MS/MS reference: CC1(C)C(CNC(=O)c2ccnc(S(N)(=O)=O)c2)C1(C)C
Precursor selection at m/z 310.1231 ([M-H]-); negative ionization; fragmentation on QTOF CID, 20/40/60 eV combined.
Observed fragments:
mz,height
310.1243,999
246.1613,209
157.0079,760
94.0293,20
79.9818,590
Collision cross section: 185.6
